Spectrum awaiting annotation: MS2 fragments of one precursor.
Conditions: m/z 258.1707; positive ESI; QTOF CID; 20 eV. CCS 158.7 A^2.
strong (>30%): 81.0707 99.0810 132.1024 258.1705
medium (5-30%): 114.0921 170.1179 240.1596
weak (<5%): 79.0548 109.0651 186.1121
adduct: [M+H]+
neutral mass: 257.1627
precursor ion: C13H24NO4+
fragments: 170.1179 C9H16NO2+; 132.1024 C6H14NO2+; 114.0921 C6H12NO+; 99.0810 C6H11O+; 81.0707 C6H9+
formula: C13H23NO4
rdbe: 3
groups: amide, alcohol, morpholine
smiles: CCC1CCC(C(=O)N2CCOC(C(C)O)C2)O1
